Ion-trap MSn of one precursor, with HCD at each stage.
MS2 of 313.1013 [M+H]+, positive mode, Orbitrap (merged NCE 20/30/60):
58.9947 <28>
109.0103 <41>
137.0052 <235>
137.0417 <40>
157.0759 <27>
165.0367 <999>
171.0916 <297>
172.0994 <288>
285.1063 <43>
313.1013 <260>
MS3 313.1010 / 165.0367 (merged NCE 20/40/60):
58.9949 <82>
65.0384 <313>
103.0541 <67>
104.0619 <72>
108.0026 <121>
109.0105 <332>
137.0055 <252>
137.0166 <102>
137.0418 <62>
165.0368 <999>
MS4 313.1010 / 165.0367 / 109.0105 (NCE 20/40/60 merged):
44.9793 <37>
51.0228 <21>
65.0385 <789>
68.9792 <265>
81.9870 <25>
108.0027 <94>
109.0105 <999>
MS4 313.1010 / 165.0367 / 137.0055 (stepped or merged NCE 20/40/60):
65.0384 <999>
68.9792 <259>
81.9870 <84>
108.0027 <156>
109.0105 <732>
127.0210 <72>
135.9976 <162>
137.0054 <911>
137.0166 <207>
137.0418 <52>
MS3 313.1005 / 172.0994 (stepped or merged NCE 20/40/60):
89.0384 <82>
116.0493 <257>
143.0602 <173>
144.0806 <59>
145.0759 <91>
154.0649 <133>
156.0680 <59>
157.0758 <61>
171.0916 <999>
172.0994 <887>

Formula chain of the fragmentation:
C17H17N2O2S+, minus C8H8N2O gives C9H9OS+, minus C3H4O gives C6H5S+
C17H17N2O2S+, minus C8H8N2O gives C9H9OS+, minus C2H4 gives C7H5OS+
formula: C17H16N2O2S
smiles: CCSc1ccc(C(=O)N2CC(=O)Nc3ccccc32)cc1
